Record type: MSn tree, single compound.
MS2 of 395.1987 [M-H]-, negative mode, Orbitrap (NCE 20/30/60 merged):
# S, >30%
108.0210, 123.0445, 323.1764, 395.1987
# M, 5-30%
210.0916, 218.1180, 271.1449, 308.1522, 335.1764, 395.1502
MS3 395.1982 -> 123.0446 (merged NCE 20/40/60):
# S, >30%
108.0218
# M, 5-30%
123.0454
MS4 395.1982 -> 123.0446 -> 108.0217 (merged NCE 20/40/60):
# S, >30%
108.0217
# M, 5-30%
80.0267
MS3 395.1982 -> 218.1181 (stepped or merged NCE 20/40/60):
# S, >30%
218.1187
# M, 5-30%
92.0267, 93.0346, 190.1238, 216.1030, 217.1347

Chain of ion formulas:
C23H27N2O4- -(C16H20N2O2)-> C7H7O2- -(CH3)-> C6H4O2-
State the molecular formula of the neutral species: C23H28N2O4
Deduced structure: COc1ccccc1OC(C)C(=O)Nc1cccc(C(=O)N2CCC(C)CC2)c1
